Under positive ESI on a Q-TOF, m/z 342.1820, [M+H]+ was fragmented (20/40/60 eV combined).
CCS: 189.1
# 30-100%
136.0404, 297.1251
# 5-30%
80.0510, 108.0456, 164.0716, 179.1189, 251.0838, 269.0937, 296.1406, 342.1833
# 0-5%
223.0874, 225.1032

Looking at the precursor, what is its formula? C19H24N3O3+. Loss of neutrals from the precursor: C2H7N (dimethylamine or ethylamine) to 297.1251; C2H6O (ethanol) to 296.1406. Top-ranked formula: C19H23N3O3. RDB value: 10. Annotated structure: CCNC(=O)c1ccc(C)c(NC(=O)c2ccc(C)nc2OCC)c1.
